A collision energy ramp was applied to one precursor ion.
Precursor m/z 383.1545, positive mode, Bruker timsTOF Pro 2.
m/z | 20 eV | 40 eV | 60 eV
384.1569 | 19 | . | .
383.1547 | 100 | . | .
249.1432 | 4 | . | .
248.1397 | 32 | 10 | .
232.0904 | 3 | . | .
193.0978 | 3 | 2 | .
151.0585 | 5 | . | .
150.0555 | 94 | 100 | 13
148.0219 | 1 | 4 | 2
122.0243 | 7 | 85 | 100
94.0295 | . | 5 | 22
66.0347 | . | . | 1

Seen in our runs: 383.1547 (C20H23N4O2S+) tops the low-energy scan, 122.0243 (C6H4NO2+) tops the high-energy scan.
Adduct	[M+H]+
Fragments	248.1397 C13H18N3O2+; 150.0555 C8H8NO2+; 122.0243 C6H4NO2+; 94.0295 C5H4NO+
Formula	C20H22N4O2S
Smiles	CCOc1ccc(C(=O)N2CCN(Cc3nc4ccccc4s3)CC2)cn1
